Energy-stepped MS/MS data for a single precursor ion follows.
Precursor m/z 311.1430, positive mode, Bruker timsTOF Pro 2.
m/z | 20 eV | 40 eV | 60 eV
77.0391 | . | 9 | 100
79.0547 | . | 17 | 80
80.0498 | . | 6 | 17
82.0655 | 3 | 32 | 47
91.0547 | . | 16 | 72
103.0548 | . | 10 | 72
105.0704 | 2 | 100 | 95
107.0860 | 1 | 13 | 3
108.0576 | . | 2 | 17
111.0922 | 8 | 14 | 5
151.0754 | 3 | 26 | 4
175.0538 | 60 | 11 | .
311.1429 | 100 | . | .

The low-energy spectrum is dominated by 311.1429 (C15H23N2O3S+), the high-energy spectrum by 77.0391 (C6H5+).
ADDUCT: [M+H]+
FORMULA: C15H22N2O3S
SMILES: COc1cc(C)cc(C)c1S(=O)(=O)N1CCC2CNCC21
